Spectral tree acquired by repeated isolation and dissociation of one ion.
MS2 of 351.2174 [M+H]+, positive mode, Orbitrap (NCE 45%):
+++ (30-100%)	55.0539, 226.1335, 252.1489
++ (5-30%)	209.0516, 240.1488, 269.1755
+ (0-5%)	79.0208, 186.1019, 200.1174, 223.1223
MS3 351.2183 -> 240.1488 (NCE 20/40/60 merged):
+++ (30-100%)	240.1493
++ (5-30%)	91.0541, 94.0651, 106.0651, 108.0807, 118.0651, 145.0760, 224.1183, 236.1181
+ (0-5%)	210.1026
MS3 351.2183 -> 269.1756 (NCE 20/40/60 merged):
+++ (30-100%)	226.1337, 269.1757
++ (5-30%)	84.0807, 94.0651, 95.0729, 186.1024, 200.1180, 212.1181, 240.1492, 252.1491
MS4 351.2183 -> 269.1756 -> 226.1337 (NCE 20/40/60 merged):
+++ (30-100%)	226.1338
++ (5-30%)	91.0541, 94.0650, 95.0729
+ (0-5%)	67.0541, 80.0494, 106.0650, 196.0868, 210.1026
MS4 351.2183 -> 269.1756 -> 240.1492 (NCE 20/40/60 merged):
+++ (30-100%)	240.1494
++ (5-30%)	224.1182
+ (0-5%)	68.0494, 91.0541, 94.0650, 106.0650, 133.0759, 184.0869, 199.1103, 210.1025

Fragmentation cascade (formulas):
C21H27N4O+ -(C6H9NO)-> C15H18N3+
C21H27N4O+ -(C5H6O)-> C16H21N4+ -(C2H5N)-> C14H16N3+
C21H27N4O+ -(C5H6O)-> C16H21N4+ -(CH3N)-> C15H18N3+
FORMULA: C21H26N4O
SMILES: C1(C(=O)N2CCCC(c3ccnc(Nc4ccccc4C)n3)C2)CCC1
